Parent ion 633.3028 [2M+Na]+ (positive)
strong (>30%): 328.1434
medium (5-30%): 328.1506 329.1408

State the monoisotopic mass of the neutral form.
305.1562
What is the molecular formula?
C16H23N3OS
MS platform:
Bruker timsTOF Pro 2
CE:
40 eV
Collision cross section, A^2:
251.8
